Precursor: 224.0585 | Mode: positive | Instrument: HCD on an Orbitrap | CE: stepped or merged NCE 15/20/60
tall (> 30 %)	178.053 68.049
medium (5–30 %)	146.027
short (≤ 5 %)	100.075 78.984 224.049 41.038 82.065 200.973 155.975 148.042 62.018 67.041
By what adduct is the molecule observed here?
[M+H]+
Determine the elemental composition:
C7H13NO5S
Give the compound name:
rac-(2r,4s)-1-methanesulfonyl-4-methoxypyrrolidine-2-carboxylic acid
Q: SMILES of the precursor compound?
COC1CC(C(=O)O)N(S(C)(=O)=O)C1
